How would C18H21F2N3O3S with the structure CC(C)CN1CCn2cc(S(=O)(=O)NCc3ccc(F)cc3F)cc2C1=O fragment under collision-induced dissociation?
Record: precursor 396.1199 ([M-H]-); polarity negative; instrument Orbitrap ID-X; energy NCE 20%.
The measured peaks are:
44.015 : 2.9; 255.080 : 11.0; 282.091 : 3.4; 396.119 : 100.0
